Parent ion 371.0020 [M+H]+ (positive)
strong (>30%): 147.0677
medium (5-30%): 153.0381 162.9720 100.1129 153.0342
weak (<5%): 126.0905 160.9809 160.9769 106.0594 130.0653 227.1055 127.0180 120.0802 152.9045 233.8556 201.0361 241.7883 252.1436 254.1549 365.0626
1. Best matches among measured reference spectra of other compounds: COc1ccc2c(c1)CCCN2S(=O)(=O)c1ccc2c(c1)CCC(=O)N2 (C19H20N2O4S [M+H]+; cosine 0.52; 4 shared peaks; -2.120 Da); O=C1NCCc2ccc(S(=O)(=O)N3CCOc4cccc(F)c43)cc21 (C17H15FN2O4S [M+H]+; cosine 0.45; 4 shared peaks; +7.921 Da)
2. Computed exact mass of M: 369.9946
3. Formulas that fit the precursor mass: C9H11Cl2F3N2O6 (+0.3 ppm), C15H12Cl2N2O3S (+0.4 ppm), C11H7N4O9P (-0.9 ppm), C8H17Cl2N2O6PS (+6.8 ppm); 181 CHNOPSFCl formulas within 10 ppm
4. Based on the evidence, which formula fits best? C15H12Cl2N2O3S
5. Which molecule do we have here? N-(3,4-dichlorophenyl)-2-oxo-1,2,3,4-tetrahydroquinoline-6-sulfonamide
6. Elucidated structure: O=C1CCc2cc(S(=O)(=O)Nc3ccc(Cl)c(Cl)c3)ccc2N1
7. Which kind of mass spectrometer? Bruker timsTOF Pro 2
8. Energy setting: 40 eV
9. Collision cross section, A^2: 273.0
